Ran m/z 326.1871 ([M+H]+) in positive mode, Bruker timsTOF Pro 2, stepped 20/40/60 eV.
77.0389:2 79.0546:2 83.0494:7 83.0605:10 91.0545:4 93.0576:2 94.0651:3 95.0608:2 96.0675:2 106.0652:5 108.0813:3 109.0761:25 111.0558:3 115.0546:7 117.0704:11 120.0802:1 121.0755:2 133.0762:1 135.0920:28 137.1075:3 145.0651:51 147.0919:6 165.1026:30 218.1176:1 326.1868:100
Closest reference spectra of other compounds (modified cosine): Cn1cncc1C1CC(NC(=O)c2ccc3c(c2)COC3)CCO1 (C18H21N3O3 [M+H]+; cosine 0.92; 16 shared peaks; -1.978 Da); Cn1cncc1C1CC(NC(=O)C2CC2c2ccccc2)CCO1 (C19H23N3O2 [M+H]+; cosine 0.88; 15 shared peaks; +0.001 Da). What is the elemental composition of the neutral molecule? C19H23N3O2. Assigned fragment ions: 165.1026 C9H13N2O+, 145.0651 C10H9O+, 135.0920 C8H11N2+, 117.0704 C9H9+, 109.0761 C6H9N2+. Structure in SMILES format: Cn1cncc1C1CC(NC(=O)c2ccc3c(c2)CCC3)CCO1. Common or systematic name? N-[2-(1-methyl-1H-imidazol-5-yl)oxan-4-yl]-2,3-dihydro-1H-indene-5-carboxamide.
